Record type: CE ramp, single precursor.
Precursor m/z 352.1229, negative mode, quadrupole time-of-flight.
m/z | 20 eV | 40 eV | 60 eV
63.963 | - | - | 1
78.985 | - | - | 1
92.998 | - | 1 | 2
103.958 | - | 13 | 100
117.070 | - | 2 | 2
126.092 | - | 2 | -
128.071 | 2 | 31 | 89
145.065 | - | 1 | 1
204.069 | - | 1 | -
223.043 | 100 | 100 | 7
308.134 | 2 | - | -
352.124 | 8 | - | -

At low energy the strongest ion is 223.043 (C11H11O3S-), but at high energy 103.958 (C2O3S-) outgrows it.
1. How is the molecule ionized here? [M-H]-
2. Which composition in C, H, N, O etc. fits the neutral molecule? C17H23NO5S
3. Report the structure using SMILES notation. c1cccc(CCCS(=O)(=O)CC(=O)N2CCCCC2C(=O)O)c1
